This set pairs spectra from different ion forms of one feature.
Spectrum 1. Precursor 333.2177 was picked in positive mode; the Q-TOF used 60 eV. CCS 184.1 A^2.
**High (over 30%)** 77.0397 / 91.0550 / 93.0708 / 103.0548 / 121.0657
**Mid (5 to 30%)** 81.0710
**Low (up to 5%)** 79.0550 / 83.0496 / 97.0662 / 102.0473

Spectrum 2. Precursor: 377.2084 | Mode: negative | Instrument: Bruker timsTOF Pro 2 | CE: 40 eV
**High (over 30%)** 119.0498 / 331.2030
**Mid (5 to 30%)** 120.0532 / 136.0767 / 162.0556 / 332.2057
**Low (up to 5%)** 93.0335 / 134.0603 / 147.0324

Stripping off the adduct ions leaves 332.2104 from 333.2177 as [M+H]+; 332.2102 from 377.2084 as [M+HCOO]-.
1. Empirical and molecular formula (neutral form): C19H28N2O3
2. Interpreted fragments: from the [M+HCOO]- precursor, 331.2030 C19H27N2O3-, 162.0556 C9H8NO2-, 136.0767 C8H10NO-, 119.0498 C8H7O-
3. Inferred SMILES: CC(NC(=O)N1CC2(CCOCC2)C1C(C)C)c1cccc(O)c1
